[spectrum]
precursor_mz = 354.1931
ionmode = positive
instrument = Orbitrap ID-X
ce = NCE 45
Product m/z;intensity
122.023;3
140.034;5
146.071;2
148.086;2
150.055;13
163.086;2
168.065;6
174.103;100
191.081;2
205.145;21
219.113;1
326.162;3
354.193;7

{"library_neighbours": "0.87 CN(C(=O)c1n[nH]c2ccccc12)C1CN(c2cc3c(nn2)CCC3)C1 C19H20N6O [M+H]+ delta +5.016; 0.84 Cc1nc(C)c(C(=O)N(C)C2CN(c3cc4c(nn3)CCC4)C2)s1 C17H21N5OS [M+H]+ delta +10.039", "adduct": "[M+H]+", "candidate_formulas": "C14H26F3N5S (-0.8 ppm), C19H23N5O2 (+1.8 ppm), C17H28N3O3P (-2.8 ppm), C13H25F2N5O4 (-4.6 ppm); 17 CHNOPSFCl formulas within 5 ppm", "formula": "C19H23N5O2", "fragments": "326.162 C17H20N5O2+", "smiles": "CCOc1ncccc1C(=O)N(C)C1CN(c2cc3c(nn2)CCC3)C1"}
